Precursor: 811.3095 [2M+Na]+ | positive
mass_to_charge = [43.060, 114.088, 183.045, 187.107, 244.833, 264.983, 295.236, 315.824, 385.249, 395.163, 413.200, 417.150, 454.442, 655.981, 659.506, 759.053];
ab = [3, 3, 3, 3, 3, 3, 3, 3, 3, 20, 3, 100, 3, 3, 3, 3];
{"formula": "C19H21F3N4O2", "precursor_ion": "C38H42F6N8NaO4+", "smiles": "O=C(Cn1cnc2c1CCNC21CCOCC1)NCc1c(F)cc(F)cc1F", "name": "2-{1,5,6,7-tetrahydrospiro[imidazo[4,5-c]pyridine-4,4'-oxan]-1-yl}-N-[(2,4,6-trifluorophenyl)methyl]acetamide", "instrument": "Bruker timsTOF Pro 2", "collision_energy": "20 eV", "ccs": "266.9"}
